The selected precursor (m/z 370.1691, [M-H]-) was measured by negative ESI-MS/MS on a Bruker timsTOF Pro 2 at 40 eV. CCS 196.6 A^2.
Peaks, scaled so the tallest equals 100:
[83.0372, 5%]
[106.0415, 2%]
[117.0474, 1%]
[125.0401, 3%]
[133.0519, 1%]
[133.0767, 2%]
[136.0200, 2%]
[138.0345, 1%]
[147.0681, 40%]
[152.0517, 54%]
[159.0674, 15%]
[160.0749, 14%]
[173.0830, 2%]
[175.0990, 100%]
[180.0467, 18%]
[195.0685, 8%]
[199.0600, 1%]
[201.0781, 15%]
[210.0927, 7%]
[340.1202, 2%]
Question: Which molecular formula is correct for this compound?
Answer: C19H22FN5O2
Question: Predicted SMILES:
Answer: COc1ccc(C(C)NC(=O)CCc2c(C)nc3ncnn3c2C)cc1F
